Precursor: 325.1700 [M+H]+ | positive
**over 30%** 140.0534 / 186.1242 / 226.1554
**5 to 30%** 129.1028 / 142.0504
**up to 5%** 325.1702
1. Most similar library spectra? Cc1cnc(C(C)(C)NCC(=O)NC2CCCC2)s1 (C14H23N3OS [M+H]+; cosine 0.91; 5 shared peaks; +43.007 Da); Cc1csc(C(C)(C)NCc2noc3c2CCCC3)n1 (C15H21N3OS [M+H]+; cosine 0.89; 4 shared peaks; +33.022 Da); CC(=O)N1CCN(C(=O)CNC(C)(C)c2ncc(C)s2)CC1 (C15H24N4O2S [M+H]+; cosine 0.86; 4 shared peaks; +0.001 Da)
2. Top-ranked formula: C15H24N4O2S
3. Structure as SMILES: Cc1csc(C(C)(C)NCC(=O)NC2CCCCNC2=O)n1
4. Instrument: Bruker timsTOF Pro 2
5. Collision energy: 20 eV
6. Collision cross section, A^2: 179.2
